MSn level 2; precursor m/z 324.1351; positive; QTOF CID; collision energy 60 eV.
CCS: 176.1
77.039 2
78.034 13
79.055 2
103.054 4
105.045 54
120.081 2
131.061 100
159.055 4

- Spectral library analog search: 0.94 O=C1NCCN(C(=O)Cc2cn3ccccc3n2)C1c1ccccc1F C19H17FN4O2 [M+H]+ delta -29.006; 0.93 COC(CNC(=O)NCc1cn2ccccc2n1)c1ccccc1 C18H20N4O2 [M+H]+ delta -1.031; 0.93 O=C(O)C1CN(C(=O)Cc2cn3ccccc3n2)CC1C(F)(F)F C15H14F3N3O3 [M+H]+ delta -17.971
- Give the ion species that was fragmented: [M+H]+
- Candidate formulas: C18H17N3O3 (+2.6 ppm), C23H17NO (-9.9 ppm), C11H22N3O6P (+9.9 ppm); 43 CHNOPSFCl formulas within 10 ppm
- Formula: C18H17N3O3
- Loss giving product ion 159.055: C9H11NO2
- Marker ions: 120.081 = phenylalanine immonium; 77.039 = phenyl
- Name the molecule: (2R)-2-(2-{imidazo[1,2-a]pyridin-2-yl}acetamido)-3-phenylpropanoic acid
- Structure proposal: O=C(Cc1cn2ccccc2n1)NC(Cc1ccccc1)C(=O)O
